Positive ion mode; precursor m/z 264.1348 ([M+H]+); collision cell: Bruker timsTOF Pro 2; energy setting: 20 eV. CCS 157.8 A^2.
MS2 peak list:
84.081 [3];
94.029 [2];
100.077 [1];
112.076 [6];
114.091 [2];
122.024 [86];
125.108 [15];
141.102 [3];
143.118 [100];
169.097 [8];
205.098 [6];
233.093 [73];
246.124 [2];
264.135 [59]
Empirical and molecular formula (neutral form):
C13H17N3O3
Structure, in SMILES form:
CNC(=O)C1CCCN(C(=O)c2ccc(O)nc2)C1
